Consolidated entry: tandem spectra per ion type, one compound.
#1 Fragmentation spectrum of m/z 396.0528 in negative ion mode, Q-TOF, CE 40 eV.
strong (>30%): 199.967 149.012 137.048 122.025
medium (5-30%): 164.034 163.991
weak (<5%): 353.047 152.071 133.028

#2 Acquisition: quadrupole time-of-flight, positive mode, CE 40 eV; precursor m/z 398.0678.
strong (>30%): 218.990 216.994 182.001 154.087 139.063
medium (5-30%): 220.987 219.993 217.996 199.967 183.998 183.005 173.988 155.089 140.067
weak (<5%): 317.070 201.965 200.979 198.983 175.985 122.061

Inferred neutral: 397.0601 from 396.0528 as [M-H]-, 397.0605 from 398.0678 as [M+H]+
Give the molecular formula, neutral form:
C17H17Cl2N3O4
Fragmentation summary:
from the [M+H]+ precursor, 317.070 C16H14ClN2O3+, 216.994 C8H7Cl2N2O+, 199.967 C8H4Cl2NO+, 173.988 C7H6Cl2N+, 154.087 C8H12NO2+
Proper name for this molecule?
2,4-dichloro-5-({[(2,5-dimethoxyphenyl)carbamoyl]methyl}amino)benzamide
Proposed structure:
c1cc(OC)c(NC(=O)CNc2cc(C(N)=O)c(Cl)cc2Cl)cc1OC
